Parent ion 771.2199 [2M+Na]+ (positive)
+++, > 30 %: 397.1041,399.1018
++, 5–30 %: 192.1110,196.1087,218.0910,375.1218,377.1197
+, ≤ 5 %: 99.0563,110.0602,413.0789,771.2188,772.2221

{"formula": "C18H19ClN4O3", "rdbe": "11", "groups": "amide; urea; benzene ring; piperidine; aryl chloride", "smiles": "O=C(c1cc(-c2cccc(Cl)c2)on1)N1CCCC(N2CCNC2=O)C1", "instrument": "Bruker timsTOF Pro 2", "collision_energy": "20/40/60 eV combined", "ccs": "270.4"}
